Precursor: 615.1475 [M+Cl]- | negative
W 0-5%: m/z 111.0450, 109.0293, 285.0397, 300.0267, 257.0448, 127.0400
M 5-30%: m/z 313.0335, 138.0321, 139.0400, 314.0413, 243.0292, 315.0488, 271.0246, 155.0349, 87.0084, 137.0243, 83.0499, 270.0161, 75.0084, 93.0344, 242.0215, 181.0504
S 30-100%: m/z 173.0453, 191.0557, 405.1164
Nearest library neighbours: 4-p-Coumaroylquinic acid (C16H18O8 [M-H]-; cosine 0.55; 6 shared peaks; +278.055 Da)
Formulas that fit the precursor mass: C17H37F4N4O7PS2 (+0.6 ppm), C18H37ClF3N2O11P (+0.9 ppm), C27H32O14 (-1.9 ppm), C19H39Cl2F4N4O3PS (-2.2 ppm); 373 CHNOPSFCl formulas within 5 ppm
Which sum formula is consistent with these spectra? C27H32O14
What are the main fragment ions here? 243.0292 C13H7O5-, 191.0557 C7H11O6-, 173.0453 C7H9O5-, 155.0349 C7H7O4-, 139.0400 C7H7O3-, 138.0321 C7H6O3-, 137.0243 C7H5O3-, 87.0084 C3H3O3-
Which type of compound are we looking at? Carbohydrates and carbohydrate conjugates
Which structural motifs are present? ester; phenol; alcohol; glycoside; benzene ring
SMILES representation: O=C(OCC1OC(Oc2ccc(O)cc2COC(=O)C2(O)C(O)CCC(O)C2O)C(O)C(O)C1O)c1ccccc1
Instrument: Orbitrap ID-X
CE: stepped or merged NCE 20/30/60
